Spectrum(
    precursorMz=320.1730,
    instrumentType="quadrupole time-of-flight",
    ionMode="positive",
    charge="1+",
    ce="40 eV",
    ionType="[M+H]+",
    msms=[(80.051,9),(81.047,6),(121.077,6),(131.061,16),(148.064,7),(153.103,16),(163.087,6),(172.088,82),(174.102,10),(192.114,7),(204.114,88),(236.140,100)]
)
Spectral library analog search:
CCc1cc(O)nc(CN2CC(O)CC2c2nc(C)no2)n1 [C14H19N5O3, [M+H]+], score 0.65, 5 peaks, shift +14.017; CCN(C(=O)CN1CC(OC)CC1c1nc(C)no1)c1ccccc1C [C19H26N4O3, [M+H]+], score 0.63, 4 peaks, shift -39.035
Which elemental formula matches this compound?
C15H21N5O3
Assigned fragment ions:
236.140 C12H18N3O2+; 204.114 C11H14N3O+; 174.102 C10H12N3+; 172.088 C10H10N3+; 153.103 C8H13N2O+
Suggested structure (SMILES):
COCc1nc(C)cc(N2CC(OC)CC2c2nc(C)no2)n1
Compound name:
4-[(2R,4R)-4-methoxy-2-(3-methyl-1,2,4-oxadiazol-5-yl)pyrrolidin-1-yl]-2-(methoxymethyl)-6-methylpyrimidine
